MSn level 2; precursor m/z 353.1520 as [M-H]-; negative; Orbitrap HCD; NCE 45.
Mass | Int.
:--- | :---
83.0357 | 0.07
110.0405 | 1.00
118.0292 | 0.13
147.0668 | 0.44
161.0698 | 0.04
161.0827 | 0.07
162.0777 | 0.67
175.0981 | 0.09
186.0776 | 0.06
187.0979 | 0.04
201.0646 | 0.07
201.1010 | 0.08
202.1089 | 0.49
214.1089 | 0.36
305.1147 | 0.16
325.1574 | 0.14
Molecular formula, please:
C18H19FN6O
Molecular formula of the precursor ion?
C18H18FN6O-
List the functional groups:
lactam, benzene ring, pyrimidine, aryl fluoride
Predicted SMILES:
CCc1cc(NC2CCCN(c3ccccc3F)C2=O)n2ncnc2n1
